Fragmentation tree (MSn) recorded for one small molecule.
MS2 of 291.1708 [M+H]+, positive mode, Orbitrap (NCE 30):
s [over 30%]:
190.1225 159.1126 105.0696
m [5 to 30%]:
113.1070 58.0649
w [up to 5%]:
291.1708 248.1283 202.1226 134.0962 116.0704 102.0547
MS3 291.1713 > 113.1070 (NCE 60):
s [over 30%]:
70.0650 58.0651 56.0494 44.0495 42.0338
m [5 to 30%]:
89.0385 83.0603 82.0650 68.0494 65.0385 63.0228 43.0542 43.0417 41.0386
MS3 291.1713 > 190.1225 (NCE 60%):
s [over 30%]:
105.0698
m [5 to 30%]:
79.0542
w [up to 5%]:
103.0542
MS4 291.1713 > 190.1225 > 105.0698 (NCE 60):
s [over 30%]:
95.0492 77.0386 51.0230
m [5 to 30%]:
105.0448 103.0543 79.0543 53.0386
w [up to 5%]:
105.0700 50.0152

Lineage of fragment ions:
C16H23N2O3+ -(C10H10O3)-> C6H13N2+
C16H23N2O3+ -(C4H7NO2)-> C12H16NO+ -(C4H7NO)-> C8H9+
Molecular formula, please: C16H22N2O3. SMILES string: CC(C(=O)N1CCCN(CC(=O)O)CC1)c1ccccc1.
